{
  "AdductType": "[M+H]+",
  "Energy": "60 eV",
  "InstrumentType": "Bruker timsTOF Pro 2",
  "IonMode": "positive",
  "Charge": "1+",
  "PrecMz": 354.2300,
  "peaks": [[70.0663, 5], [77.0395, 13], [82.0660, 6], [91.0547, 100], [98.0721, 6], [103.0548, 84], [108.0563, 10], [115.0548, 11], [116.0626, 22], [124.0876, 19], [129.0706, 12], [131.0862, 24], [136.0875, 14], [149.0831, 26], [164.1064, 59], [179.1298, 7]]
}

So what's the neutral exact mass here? 353.2216. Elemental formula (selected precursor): C20H28N5O+. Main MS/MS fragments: 164.1064 C10H14NO+, 149.0831 C7H9N4+, 136.0875 C7H10N3+, 131.0862 C10H11+, 124.0876 C6H10N3+, 116.0626 C9H8+, 103.0548 C8H7+, 91.0547 C7H7+. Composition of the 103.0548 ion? C8H7+. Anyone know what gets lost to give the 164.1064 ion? C10H14N4. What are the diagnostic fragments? 77.0395 = phenyl. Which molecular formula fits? C20H27N5O. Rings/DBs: 10. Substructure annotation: amide, tertiary amine, aniline nitrogen, benzene ring, piperazine, pyrazole. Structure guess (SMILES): Cc1cc(N2CCN(CC(=O)NC3(c4ccccc4)CCC3)CC2)n[nH]1.
